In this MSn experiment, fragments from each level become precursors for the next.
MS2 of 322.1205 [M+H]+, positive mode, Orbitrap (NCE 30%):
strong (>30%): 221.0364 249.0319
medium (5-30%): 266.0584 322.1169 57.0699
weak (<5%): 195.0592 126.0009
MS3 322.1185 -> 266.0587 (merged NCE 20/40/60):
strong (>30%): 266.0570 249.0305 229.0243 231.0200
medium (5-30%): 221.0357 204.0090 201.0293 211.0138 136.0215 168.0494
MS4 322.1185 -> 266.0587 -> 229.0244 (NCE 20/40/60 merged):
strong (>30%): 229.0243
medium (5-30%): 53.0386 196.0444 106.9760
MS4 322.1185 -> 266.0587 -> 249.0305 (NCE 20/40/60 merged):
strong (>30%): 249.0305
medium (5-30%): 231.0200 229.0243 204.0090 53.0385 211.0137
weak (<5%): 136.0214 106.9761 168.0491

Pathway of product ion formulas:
C17H21ClNO3+ -(C4H8)-> C13H13ClNO3+ -(H3N)-> C13H10ClO3+
Formula: C17H20ClNO3
Smiles: COc1ccc(-c2ccc(CNCC3CCCO3)o2)cc1Cl
